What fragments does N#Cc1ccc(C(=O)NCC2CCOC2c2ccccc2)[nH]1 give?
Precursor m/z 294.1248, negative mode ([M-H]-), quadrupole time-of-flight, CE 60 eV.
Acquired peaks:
**LARGE (>30%)** 91.0304 [C5H3N2-]
**MEDIUM (5-30%)** 89.0140 [C5HN2-], 90.0222 [C5H2N2-], 64.0193 [C4H2N-]
